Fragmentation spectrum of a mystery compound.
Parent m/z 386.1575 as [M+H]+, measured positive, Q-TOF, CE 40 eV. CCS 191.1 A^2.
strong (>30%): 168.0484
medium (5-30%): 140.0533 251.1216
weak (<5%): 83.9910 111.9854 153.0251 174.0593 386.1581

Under [M+H]+, neutral M equals 386.1575 - 1.0073 = 385.1502 Da.
How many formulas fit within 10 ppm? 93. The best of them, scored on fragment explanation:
C17H25ClFN5S -0.3 ppm, 100%
C15H21F2N7OS +1.5 ppm, 100%
C17H27N3O3S2 +2.2 ppm, 100%
C15H24FN7S2 -4.3 ppm, 100%
C17H27N3O3S2 and C15H24FN7S2 explain the fragments about equally well. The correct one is C17H27N3O3S2 (+2.2 ppm, RDBE 6).
The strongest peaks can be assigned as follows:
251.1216 C13H19N2OS+, loss of C4H9NO2S
168.0484 C8H10NOS+, loss of C9H18N2O2S
140.0533 C7H10NS+, loss of C10H18N2O3S
The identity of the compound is CC(C)(C)c1ncc(C(=O)N2CCC(N3CCS(=O)(=O)CC3)CC2)s1, formula C17H27N3O3S2.
